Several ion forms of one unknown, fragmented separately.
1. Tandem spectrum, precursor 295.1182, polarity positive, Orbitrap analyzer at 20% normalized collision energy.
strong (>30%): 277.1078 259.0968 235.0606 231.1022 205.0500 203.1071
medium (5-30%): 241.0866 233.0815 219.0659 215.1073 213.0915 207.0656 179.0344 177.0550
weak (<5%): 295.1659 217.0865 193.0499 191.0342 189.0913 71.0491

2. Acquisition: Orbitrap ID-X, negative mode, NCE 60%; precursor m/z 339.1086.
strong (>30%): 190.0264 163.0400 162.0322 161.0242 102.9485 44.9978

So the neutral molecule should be 294.1109 from 295.1182 as [M+H]+; 294.1104 from 339.1086 as [M+HCOO]-.
1. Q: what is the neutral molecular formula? C15H18O6
2. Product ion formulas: from the [M+H]+ precursor, 259.0968 C15H15O4+; 235.0606 C12H11O5+; 231.1022 C14H15O3+; 205.0500 C11H9O4+; 203.1071 C13H15O2+
3. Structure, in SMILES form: COc1cc(O)c2c(=O)oc(CC(O)CC(C)O)cc2c1
4. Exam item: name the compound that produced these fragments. 3-(2,4-dihydroxypentyl)-8-hydroxy-6-methoxyisochromen-1-one
